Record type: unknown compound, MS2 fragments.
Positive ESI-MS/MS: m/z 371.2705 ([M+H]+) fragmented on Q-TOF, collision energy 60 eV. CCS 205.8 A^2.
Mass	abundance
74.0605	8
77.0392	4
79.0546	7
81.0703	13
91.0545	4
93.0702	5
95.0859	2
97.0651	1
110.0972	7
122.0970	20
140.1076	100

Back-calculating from [M+H]+, 371.2705 - 1.0073 yields a neutral mass of 370.2632 Da.
Of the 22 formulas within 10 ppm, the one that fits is C23H34N2O2 (+3.2 ppm, RDBE 8).
Candidate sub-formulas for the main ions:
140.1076 C8H14NO+, loss of C15H21NO
122.0970 C8H12N+, loss of C15H23NO2
110.0972 C7H12N+, loss of C16H23NO2
93.0702 C7H9+, loss of C16H26N2O2
91.0545 C7H7+, loss of C16H28N2O2; benzyl/tropylium
81.0703 C6H9+, loss of C17H26N2O2
79.0546 C6H7+, loss of C17H28N2O2
77.0392 C6H5+, loss of C17H30N2O2; phenyl
Observed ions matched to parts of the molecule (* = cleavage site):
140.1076 *CN1CC2CCC(O)C2C1
122.0970 *CN1CC2CCC(*)C2C1
93.0702 *c1ccc(C)cc1
91.0545 *c1ccc(C)cc1
Compound: Cc1ccc(CCC2CCN(C(=O)CN3CC4CCC(O)C4C3)CC2)cc1; Formula: C23H34N2O2
